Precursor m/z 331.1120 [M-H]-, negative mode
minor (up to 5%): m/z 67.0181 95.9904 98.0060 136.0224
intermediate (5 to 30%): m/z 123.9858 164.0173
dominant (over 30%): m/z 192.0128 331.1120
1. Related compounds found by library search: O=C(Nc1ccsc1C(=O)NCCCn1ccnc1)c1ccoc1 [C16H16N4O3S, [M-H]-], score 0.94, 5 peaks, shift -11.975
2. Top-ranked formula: C17H20N2O3S
3. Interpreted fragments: 192.0128 C9H6NO2S-, 164.0173 C8H6NOS-, 123.9858 C5H2NOS-
4. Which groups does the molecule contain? amide; furan; thiophene
5. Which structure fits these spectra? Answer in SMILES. CC1CCC(NC(=O)c2sccc2NC(=O)c2ccoc2)CC1
6. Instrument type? Bruker timsTOF Pro 2
7. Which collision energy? 20/40/60 eV combined
8. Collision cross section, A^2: 180.9
